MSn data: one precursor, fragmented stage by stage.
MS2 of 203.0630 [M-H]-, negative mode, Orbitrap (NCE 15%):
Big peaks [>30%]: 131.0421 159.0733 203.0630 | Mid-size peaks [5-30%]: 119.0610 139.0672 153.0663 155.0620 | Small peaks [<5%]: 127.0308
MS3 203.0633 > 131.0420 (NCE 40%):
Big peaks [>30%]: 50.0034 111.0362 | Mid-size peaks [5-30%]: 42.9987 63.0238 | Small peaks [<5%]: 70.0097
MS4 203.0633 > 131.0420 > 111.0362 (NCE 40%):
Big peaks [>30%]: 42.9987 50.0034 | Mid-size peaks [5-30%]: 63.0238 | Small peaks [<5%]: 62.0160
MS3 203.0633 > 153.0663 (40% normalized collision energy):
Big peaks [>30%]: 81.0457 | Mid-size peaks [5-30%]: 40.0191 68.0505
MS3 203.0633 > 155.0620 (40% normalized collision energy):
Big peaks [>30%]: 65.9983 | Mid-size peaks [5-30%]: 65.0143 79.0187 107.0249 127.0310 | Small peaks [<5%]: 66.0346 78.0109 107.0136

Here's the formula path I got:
C8H9F2N2O2- -(C3H4O2)-> C5H5F2N2- -(FH)-> C5H4FN2-
C8H9F2N2O2- -(CF2)-> C7H9N2O2-
C8H9F2N2O2- -(CHFO)-> C7H8FN2O-
1. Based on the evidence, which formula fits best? C8H10F2N2O2
2. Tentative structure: c1(C(=O)O)c(C)nn(CC)c1C(F)F
